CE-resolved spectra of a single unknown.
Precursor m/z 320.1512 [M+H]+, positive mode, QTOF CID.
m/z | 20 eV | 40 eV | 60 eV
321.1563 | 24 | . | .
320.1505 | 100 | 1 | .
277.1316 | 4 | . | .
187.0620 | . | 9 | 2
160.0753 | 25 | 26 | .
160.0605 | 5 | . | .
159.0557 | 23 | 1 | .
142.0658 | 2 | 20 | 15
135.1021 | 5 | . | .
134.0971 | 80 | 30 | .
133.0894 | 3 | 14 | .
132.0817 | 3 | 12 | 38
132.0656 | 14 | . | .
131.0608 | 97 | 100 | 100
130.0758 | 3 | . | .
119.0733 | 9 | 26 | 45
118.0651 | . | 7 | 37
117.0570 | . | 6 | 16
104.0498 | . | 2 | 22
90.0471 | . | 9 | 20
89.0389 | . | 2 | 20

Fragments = 160.0753 C10H10NO+, 142.0658 C10H8N+, 134.0971 C9H12N+, 133.0894 C9H11N+, 132.0817 C9H10N+, 119.0733 C8H9N+, 118.0651 C8H8N+, 117.0570 C8H7N+
Formula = C18H17N5O
Smiles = Cc1cccc2c1N(C(=O)Cc1ccc(-n3cnnn3)cc1)CC2
